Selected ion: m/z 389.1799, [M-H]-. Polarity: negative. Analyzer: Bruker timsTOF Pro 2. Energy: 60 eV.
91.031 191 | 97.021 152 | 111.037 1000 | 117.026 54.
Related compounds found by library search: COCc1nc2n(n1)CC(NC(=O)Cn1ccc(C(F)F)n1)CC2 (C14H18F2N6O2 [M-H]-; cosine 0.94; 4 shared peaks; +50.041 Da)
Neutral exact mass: 390.1867
Give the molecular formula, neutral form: C20H24F2N4O2
Give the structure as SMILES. O=C(Cn1ccc(C(F)F)n1)NC1CCN(C(=O)CCc2ccccc2)CC1
